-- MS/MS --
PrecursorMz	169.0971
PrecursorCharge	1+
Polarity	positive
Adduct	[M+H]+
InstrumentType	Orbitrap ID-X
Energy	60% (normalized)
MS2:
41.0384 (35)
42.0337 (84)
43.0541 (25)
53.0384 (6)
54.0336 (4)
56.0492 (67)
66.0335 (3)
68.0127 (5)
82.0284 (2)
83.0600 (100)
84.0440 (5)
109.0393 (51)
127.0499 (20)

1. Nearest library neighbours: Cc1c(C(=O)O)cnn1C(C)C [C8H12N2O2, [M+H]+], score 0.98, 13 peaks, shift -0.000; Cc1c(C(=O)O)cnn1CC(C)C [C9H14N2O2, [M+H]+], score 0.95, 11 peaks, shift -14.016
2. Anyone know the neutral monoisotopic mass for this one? 168.0899
3. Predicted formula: C8H12N2O2
4. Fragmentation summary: 127.0499 C5H7N2O2+; 109.0393 C5H5N2O+; 83.0600 C4H7N2+; 43.0541 C3H7+; 41.0384 C3H5+
5. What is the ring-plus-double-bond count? 4
6. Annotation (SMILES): Cc1nn(C(C)C)cc1C(=O)O
